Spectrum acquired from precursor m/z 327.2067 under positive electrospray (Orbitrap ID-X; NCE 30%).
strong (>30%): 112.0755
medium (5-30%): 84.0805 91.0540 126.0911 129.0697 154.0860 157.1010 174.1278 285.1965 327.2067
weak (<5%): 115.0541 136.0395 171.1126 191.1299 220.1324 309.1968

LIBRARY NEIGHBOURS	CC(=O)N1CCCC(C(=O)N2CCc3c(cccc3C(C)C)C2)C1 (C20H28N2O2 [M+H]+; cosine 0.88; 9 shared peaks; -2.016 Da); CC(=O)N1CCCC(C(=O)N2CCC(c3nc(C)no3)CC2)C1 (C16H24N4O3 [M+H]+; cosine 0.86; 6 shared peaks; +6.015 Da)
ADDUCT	[M+H]+
CANDIDATE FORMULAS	C20H26N2O2 (0.0 ppm), C12H28ClFN6O (-0.9 ppm), C15H29F3N2S (-2.9 ppm), C13H23FN8O (+4.7 ppm); 13 CHNOPSFCl formulas within 5 ppm
FORMULA	C20H26N2O2
FRAGMENTS	174.1278 C12H16N+, 126.0911 C7H12NO+, 112.0755 C6H10NO+
DIAGNOSTIC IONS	91.0540 = benzyl/tropylium, 84.0805 = tetrahydropyridinium (piperidine type)
GROUPS	amide; benzene ring; piperidine
SMILES	CC(=O)N1CCC(C(=O)N2CC3(CC(c4ccccc4)C3)C2)CC1
